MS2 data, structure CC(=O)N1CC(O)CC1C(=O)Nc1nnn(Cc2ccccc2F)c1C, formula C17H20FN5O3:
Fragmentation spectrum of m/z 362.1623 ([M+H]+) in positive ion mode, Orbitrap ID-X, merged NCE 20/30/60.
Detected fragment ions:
strong (>30%): 86.060 [C4H8NO+] 109.045 [C7H6F+] 128.071 [C6H10NO2+]
medium (5-30%): 68.049 [C4H6N+] 156.066 [C7H10NO3+] 207.104 [C10H12FN4+] 344.152 [C17H19FN5O2+] 362.162 [C17H21FN5O3+]
weak (<5%): 58.065 [C3H8N+] 231.105 [C12H12FN4+]
